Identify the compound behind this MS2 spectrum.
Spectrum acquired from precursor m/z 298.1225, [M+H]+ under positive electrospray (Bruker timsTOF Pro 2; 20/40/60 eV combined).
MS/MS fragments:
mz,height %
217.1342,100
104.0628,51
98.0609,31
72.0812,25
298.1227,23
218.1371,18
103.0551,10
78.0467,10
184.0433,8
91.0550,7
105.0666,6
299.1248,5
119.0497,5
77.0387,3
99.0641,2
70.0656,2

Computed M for [M+H]+: 298.1225 - 1.0073 = 297.1152
Elemental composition C13H19N3O3S (+1.7 ppm, RDBE 6), picked from 32 formulas within 10 ppm.
Observed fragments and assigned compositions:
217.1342 C13H17N2O+, loss of H3NO2S
184.0433 C8H10NO2S+, loss of C5H10N2O
104.0628 C8H8+, loss of C5H12N3O3S
103.0551 C8H7+, loss of C5H13N3O3S
98.0609 C5H8NO+, loss of C8H12N2O2S
78.0467 C6H6+, loss of C7H14N3O3S
72.0812 C4H10N+, loss of C9H10N2O3S
Observed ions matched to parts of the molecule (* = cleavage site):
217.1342 *Cc1ccc(CNC(=O)N2CCCC2)cc1
184.0433 *Cc1ccc(CS(N)(=O)=O)cc1
104.0628 *Cc1ccc(C*)cc1
103.0551 *Cc1ccc(C*)cc1
The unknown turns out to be N-{[4-(sulfamoylmethyl)phenyl]methyl}pyrrolidine-1-carboxamide; its formula is C13H19N3O3S and its SMILES is c1cc(CNC(=O)N2CCCC2)ccc1CS(N)(=O)=O.
